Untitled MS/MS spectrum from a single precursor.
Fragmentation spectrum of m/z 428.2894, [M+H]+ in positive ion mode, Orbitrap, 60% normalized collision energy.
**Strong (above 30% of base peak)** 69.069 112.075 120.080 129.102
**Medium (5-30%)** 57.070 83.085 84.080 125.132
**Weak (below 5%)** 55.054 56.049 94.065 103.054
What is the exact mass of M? 427.2835
Precursor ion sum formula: C25H38N3O3+
For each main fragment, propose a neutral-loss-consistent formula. 129.102 C6H13N2O+, 125.132 C9H17+, 120.080 C8H10N+, 112.075 C6H10NO+, 84.080 C5H10N+, 83.085 C6H11+, 69.069 C5H9+, 57.070 C4H9+
Annotation, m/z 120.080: C8H10N+
Diagnostic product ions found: 120.080 = phenylalanine immonium; 84.080 = tetrahydropyridinium (piperidine type); 57.070 = butyl cation
Elemental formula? C25H37N3O3
Classification: Carboxylic acids and derivatives
Deduced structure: C1CN(C(=O)C(Cc2ccccc2)NC(=O)C2CCC(C(C)C)CC2)CCC1C(N)=O
